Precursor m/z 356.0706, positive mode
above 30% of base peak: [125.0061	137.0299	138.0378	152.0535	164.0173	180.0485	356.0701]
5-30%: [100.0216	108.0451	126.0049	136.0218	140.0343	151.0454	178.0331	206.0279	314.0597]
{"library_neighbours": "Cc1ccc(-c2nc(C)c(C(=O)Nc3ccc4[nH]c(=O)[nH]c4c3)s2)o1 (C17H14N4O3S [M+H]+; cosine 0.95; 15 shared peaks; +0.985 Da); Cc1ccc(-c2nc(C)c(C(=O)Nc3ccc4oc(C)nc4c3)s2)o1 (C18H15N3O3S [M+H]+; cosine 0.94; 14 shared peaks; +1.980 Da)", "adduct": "[M+H]+", "formula": "C17H13N3O4S", "fragments": "180.0485 C9H10NOS+, 152.0535 C8H10NS+, 138.0378 C7H8NS+", "smiles": "c1cc2oc(=O)[nH]c2cc1NC(=O)c1sc(-c2ccc(C)o2)nc1C", "instrument": "Bruker timsTOF Pro 2", "collision_energy": "40 eV", "ccs": "187.0"}
